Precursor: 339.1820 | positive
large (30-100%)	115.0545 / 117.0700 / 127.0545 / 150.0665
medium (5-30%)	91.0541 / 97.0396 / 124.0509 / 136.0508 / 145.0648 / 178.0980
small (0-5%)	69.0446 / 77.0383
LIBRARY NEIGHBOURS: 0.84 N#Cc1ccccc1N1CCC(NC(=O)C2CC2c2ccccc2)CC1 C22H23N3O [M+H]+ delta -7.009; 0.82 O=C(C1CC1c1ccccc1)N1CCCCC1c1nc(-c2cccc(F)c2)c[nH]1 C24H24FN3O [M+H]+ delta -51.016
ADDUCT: [M+H]+
CANDIDATE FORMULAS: C12H22N10S (-0.7 ppm), C19H22N4O2 (+1.3 ppm), C11H23F5N4O2 (+1.8 ppm); 39 CHNOPSFCl formulas within 10 ppm
FORMULA: C19H22N4O2
SMILES: O=C(NC1CCCN(c2ncc[nH]c2=O)C1)C1CC1c1ccccc1
INSTRUMENT: Bruker timsTOF Pro 2
COLLISION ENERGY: 60 eV
CCS: 186.3
